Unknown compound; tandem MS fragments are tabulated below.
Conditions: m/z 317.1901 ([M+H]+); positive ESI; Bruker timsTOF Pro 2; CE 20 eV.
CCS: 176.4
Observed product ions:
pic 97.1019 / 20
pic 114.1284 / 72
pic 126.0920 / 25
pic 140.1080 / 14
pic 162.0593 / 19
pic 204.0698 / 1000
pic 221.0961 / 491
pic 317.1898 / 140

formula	C15H28N2O3S
groups	amide; sulfonamide
smiles	CC1CCC(NS(=O)(=O)CC(=O)N2CCCCCC2)CC1
name	2-(azepan-1-yl)-N-(4-methylcyclohexyl)-2-oxoethane-1-sulfonamide
